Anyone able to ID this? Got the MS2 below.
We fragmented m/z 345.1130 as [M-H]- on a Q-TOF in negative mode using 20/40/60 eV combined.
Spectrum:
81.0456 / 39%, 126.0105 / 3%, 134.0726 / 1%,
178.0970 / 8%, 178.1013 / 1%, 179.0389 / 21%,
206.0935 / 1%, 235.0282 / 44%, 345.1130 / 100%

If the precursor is [M-H]-, then M = 345.1130 + 1.0073 = 346.1203 Da.
89 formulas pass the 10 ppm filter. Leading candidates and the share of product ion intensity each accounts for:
C10H19ClN10S -0.2 ppm, 100%
C12H16F2N6O4 +0.5 ppm, 100%
C17H19ClN4O2 +1.8 ppm, 100%
Fragment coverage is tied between C17H19ClN4O2 and C10H19ClN10S; the assignment is C17H19ClN4O2 (+1.8 ppm, RDBE 10).
Consistent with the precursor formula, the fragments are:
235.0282 C11H8ClN2O2-, loss of C6H10N2
179.0389 C9H8ClN2-, loss of C8H10N2O2
178.0970 C9H12N3O-, loss of C8H6ClNO
81.0456 C4H5N2-, loss of C13H13ClN2O2
Suggested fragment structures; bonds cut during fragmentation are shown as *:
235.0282 *C(=O)NC1CCN(c2cccc(Cl)c2)C1=O
178.0970 *CC(*)NC(=O)c1cc(C)nn1CC
81.0456 *c1cc(C)nn1*
Here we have N-[1-(3-chlorophenyl)-2-oxopyrrolidin-3-yl]-1-ethyl-3-methyl-1H-pyrazole-5-carboxamide, C17H19ClN4O2, whose SMILES is c1cc(Cl)cc(N2CCC(NC(=O)c3cc(C)nn3CC)C2=O)c1.
Stereo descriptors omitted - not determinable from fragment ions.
